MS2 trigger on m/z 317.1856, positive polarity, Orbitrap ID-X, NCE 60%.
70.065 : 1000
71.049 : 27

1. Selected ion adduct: [M+H]+
2. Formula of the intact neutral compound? C18H24N2O3
3. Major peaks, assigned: 70.065 C4H8N+
4. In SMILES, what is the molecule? CCCC(=O)N1CCCC1C(=O)NC1COc2ccccc2C1
